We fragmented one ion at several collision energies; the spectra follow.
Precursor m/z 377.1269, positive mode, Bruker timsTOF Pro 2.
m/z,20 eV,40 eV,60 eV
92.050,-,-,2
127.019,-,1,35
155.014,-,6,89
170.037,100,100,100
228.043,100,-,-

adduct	[M+H]+
formula	C19H21ClN2O4
smiles	COc1cc(CNC2COc3ccccc3C2)cc(Cl)c1OCC(N)=O
